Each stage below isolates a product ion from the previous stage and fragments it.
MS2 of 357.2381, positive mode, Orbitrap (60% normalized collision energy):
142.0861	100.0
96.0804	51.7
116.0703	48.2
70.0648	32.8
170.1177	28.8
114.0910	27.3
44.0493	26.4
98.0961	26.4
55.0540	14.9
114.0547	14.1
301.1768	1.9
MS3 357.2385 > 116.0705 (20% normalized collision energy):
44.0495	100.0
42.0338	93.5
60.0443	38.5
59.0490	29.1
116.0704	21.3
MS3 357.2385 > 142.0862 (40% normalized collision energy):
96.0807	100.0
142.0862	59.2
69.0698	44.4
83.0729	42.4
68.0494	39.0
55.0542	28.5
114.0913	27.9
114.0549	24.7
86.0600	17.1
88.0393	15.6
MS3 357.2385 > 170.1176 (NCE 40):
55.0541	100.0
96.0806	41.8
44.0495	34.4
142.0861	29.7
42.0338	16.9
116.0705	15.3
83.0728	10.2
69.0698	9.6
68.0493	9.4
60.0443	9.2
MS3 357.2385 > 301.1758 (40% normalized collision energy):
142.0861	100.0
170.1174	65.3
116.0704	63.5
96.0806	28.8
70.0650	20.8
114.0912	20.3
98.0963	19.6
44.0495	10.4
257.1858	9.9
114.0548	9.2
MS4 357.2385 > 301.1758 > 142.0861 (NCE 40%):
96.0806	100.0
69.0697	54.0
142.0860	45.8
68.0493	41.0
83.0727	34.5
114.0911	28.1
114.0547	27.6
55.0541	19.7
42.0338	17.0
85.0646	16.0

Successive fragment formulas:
C18H33N2O5+ -(C13H23NO3)-> C5H10NO2+
C18H33N2O5+ -(C11H21NO3)-> C7H12NO2+
C18H33N2O5+ -(C9H17NO3)-> C9H16NO2+
C18H33N2O5+ -(C4H8)-> C14H25N2O5+ -(C7H13NO3)-> C7H12NO2+
Question: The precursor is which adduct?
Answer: [M+H]+
Question: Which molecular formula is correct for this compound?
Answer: C18H32N2O5
Question: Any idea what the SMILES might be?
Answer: O(C1CCN(CC(=O)OCC)CC1)C1CC(NC(=O)OC(C)(C)C)C1
